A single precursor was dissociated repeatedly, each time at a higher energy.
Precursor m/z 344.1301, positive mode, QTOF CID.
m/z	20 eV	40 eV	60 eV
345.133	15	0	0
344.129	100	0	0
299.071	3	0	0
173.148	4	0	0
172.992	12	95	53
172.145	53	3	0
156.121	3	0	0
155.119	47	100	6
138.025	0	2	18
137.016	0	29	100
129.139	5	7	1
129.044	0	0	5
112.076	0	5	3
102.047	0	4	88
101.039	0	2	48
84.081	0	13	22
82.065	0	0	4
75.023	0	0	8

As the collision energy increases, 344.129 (C16H24Cl2N3O+) gives way to 137.016 (C8H6Cl+) as the dominant ion.
Determine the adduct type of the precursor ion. [M+H]+
What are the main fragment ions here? 172.992 C8H7Cl2+, 172.145 C8H18N3O+, 155.119 C8H15N2O+, 138.025 C8H7Cl+, 137.016 C8H6Cl+, 102.047 C8H6+, 101.039 C8H5+, 84.081 C5H10N+
Formula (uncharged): C16H23Cl2N3O
Can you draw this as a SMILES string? CC(NC(=O)N1CCC(CN(C)C)C1)c1ccc(Cl)cc1Cl
Molecule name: N-[1-(2,4-dichlorophenyl)ethyl]-3-[(dimethylamino)methyl]pyrrolidine-1-carboxamide
